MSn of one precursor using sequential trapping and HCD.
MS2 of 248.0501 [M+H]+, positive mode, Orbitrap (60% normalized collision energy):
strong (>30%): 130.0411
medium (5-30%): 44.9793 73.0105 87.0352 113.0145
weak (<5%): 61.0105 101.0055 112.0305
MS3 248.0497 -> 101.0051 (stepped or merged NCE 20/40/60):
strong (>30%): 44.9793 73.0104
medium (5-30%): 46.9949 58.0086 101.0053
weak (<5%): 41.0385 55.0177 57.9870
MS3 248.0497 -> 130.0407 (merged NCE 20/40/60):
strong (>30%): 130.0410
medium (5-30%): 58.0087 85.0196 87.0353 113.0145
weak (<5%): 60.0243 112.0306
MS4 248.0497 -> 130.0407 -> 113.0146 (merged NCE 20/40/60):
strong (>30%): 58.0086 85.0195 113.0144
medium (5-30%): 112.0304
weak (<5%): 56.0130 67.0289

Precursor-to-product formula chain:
C8H11FN3O3S+ -(C4H6FN3O2)-> C4H5OS+
C8H11FN3O3S+ -(C4H6O2S)-> C4H5FN3O+ -(H3N)-> C4H2FN2O+
Formula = C8H10FN3O3S
Name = Emtricitabine
Smiles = Nc1nc(=O)n(C2CSC(CO)O2)cc1F
